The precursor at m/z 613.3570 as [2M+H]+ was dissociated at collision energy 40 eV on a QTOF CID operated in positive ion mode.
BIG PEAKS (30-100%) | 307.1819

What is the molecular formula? C17H23FN2O2. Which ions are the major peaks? 307.1819 C17H24FN2O2+.
